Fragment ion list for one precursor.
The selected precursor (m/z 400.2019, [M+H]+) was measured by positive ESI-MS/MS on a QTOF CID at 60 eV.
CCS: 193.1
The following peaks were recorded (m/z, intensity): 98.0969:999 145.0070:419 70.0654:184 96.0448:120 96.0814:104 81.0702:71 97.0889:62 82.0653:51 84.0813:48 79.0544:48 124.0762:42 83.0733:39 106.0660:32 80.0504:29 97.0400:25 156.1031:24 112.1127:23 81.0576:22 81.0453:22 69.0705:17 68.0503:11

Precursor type [M+H]+; M(neutral) = 400.2019 - 1.0073 = 399.1946 Da.
Accurate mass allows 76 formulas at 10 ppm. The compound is C17H29N5O4S (+1.5 ppm, 6 rings plus double bonds).
Identify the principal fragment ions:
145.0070 C4H5N2O2S+, loss of C13H25N3O2
98.0969 C6H12N+, loss of C11H18N4O4S
96.0814 C6H10N+, loss of C11H20N4O4S
96.0448 C5H6NO+, loss of C12H24N4O3S
70.0654 C4H8N+, loss of C13H22N4O4S
Portions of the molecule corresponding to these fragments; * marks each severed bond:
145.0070 *S(=O)(=O)c1cnn(C)c1
98.0969 *N1CCCC(*)(C)C1
96.0814 *N1CCCC(*)(C)C1
Result: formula C17H29N5O4S, SMILES COC1(C)CCCN(C(=O)NC2CCN(S(=O)(=O)c3cnn(C)c3)CC2)C1
